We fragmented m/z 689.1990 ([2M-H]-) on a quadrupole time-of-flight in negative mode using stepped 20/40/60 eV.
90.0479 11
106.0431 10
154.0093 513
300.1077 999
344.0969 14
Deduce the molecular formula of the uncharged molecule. C18H19NO4S
Substructure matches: carboxylic acid, aniline nitrogen, sulfonamide, benzene ring
Which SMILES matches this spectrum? Cc1cccc2c1CCCN2S(=O)(=O)c1ccc(CC(=O)O)cc1
Chemical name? 2-{4-[(5-methyl-1,2,3,4-tetrahydroquinolin-1-yl)sulfonyl]phenyl}acetic acid
